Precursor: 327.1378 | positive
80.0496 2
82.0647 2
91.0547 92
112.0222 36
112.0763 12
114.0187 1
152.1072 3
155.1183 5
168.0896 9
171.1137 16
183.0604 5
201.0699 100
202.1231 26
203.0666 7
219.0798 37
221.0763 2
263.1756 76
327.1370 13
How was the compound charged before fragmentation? [M+H]+
Neutral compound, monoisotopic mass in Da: 326.1300
Provide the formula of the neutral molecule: C15H22N2O4S
Any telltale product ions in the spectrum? 91.0547 = benzyl/tropylium
Annotation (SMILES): O=C(NCCO)C1CCN(S(=O)(=O)Cc2ccccc2)CC1
Which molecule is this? N-(2-hydroxyethyl)-1-phenylmethanesulfonylpiperidine-4-carboxamide
Which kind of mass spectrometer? Bruker timsTOF Pro 2
CE: 20 eV
CCS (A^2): 168.2
